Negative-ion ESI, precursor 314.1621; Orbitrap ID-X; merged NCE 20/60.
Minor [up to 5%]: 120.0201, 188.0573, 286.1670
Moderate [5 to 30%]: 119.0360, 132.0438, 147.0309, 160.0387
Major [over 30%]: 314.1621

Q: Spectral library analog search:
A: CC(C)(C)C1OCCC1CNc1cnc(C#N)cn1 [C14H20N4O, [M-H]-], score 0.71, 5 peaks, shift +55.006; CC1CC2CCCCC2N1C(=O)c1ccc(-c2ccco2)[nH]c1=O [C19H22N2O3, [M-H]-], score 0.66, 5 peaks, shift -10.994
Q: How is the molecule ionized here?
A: [M-H]-
Q: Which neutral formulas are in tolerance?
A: C16H21N5O2 (-0.5 ppm), C8H23ClFN9O (-1.4 ppm), C11H22ClN9 (+2.2 ppm), C10H27Cl2N7 (-3.6 ppm), C15H25NO6 (+3.8 ppm); 12 CHNOPSFCl formulas within 5 ppm
Q: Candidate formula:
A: C16H21N5O2
Q: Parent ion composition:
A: C16H20N5O2-
Q: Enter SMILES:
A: CC(C)(C)C1CCN(C(=O)c2nc3cncnc3[nH]c2=O)CC1
